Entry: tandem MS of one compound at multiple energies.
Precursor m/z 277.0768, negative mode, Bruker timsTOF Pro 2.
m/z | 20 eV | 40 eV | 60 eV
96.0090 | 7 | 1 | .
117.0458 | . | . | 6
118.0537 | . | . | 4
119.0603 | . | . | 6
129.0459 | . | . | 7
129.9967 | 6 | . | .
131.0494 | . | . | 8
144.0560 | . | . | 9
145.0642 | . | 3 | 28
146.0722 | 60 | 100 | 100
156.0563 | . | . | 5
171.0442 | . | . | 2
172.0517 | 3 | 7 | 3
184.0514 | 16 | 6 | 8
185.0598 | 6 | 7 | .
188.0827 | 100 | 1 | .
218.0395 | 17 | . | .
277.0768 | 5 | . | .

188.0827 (C10H10N3O-) dominates at low energy and 146.0722 (C8H8N3-) at high energy.
Adduct: [M-H]-
Formula: C12H14N4O2S
Smiles: c1cc(NC(=O)CSCC(N)=O)c2[nH]ncc2c1C
